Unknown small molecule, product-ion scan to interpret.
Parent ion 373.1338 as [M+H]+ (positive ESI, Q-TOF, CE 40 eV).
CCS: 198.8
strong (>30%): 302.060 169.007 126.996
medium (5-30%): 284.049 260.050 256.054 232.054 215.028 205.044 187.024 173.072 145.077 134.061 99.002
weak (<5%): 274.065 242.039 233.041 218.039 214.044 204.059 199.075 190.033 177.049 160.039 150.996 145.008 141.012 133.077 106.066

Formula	C18H20N4O3S
Name	N-{5-[(cyclopropylmethyl)carbamoyl]-2-methylphenyl}-2-acetamido-1,3-thiazole-4-carboxamide
Smiles	CC(=O)Nc1nc(C(=O)Nc2cc(C(=O)NCC3CC3)ccc2C)cs1
